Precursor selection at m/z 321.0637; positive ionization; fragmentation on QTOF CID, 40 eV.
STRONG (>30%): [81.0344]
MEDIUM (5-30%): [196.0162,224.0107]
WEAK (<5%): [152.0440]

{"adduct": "[M+H]+", "neutral_mass": "320.0555", "formula": "C11H11F3N4O2S", "fragments": "224.0107 C6H5F3N3OS+, 196.0162 C5H5F3N3S+", "groups": "amide, thioether, furan, trifluoromethyl", "smiles": "C(NC(=O)CSc1nncn1CC(F)(F)F)c1ccco1"}
